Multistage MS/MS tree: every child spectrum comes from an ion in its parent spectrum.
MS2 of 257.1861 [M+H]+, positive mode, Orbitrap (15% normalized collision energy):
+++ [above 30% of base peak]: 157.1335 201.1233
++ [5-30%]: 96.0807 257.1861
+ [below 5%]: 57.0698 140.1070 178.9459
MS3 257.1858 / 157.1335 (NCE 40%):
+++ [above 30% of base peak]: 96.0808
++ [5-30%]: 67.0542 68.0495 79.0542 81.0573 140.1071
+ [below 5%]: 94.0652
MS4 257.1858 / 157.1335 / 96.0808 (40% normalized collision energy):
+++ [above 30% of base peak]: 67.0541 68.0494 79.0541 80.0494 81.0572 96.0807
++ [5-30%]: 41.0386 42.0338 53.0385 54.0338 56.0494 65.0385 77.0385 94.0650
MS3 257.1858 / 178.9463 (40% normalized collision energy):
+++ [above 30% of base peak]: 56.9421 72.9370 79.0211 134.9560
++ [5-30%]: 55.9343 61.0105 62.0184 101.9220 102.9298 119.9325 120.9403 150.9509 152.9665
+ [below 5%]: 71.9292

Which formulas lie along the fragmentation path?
C13H25N2O3+, minus C5H8O2 gives C8H17N2O+, minus C2H7NO gives C6H10N+
Composition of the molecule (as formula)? C13H24N2O3. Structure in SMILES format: CC(C)(C)OC(=O)N1CCC2(CC1)CNCCO2.
